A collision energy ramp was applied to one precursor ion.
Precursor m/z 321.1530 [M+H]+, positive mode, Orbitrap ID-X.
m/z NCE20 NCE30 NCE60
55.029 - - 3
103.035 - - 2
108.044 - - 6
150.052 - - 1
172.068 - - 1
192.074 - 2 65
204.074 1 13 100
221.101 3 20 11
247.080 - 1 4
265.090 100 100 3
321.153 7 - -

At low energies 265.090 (C9H12F3N4O2+) dominates the spectrum; 204.074 (C8H9F3N3+) does so at high energies.
{"fragments": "265.090 C9H12F3N4O2+; 221.101 C8H12F3N4+; 204.074 C8H9F3N3+; 192.074 C7H9F3N3+", "formula": "C13H19F3N4O2", "smiles": "CC(C)(C)OC(=O)NCc1nnc2n1CC(C(F)(F)F)CC2"}
